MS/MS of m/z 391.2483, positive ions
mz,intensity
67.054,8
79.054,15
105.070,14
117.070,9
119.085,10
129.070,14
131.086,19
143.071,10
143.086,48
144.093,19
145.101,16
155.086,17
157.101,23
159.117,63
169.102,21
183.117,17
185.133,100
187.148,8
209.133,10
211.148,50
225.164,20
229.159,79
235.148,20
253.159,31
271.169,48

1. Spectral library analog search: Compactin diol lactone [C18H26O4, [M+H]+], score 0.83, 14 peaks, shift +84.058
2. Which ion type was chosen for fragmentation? [M+H-H2O]+
3. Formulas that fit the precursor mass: C19H33ClN8 (-0.2 ppm), C16H36N6O4S (-0.7 ppm), C23H36O6 (+1.0 ppm), C17H37N4O5P (+3.5 ppm), C24H37FO2S (+4.3 ppm); 27 CHNOPSFCl formulas within 5 ppm
4. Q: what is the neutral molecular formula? C23H36O6
5. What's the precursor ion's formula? C23H35O5+
6. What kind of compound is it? Medium-chain hydroxy acids and derivatives
7. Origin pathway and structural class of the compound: Polyketides / Cyclic polyketides
8. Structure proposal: CCC(C)C(=O)OC1CCC=C2C=CC(C)C(CCC(O)CC(O)CC(=O)O)C21
9. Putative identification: Mevinic acid
10. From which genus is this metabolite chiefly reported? Penicillium
11. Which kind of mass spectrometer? Orbitrap ID-X
12. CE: NCE 15/20/60 merged
